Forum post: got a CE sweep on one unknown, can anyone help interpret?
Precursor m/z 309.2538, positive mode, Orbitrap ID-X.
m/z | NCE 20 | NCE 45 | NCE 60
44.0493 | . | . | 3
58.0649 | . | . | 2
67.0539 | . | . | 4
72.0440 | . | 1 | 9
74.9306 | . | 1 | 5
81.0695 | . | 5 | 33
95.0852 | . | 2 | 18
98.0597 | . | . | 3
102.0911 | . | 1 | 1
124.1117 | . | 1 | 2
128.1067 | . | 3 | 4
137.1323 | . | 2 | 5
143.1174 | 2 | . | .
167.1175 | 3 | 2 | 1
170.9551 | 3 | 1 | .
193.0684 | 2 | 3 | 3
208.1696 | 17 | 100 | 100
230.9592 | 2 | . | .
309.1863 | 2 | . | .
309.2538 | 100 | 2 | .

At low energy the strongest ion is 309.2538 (C18H33N2O2+), but at high energy 208.1696 (C13H22NO+) outgrows it.
ADDUCT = [M+H]+
FRAGMENTS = 208.1696 C13H22NO+; 95.0852 C7H11+; 81.0695 C6H9+
FORMULA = C18H32N2O2
SMILES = O=C(NCCN1CCC(O)CC1)C1CCCC2CCCCC21
